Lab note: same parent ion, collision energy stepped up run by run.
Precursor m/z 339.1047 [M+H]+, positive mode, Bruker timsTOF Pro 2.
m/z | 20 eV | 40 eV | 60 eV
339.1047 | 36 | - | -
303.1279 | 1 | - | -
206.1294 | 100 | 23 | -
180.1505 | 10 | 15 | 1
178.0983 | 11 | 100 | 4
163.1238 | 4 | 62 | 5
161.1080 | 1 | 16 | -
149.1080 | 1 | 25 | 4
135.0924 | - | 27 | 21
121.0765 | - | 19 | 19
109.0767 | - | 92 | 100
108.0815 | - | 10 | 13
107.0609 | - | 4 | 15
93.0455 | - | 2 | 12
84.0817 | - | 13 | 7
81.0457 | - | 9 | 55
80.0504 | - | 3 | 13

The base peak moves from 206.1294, C11H16N3O+, at the lowest energy to 109.0767, C6H9N2+, at the highest.
Formula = C15H19ClN4OS
Smiles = C1CN(C(=O)Nc2ccsc2Cl)CCC1c1cnn(CC)c1
